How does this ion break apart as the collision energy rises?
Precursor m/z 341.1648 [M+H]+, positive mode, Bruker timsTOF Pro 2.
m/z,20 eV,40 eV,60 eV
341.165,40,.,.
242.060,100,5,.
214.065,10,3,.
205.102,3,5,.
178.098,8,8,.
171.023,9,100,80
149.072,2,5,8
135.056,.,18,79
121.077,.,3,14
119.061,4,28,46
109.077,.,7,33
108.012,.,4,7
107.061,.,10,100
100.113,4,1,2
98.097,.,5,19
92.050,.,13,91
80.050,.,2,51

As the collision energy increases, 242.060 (C9H12N3O3S+) gives way to 107.061 (C6H7N2+) as the dominant ion.
{"formula": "C15H24N4O3S", "smiles": "Cc1cccc(NC(=O)CN(C)S(=O)(=O)N2CCCCC2C)n1", "name": "2-{methyl[(2-methylpiperidin-1-yl)sulfonyl]amino}-N-(6-methylpyridin-2-yl)acetamide"}
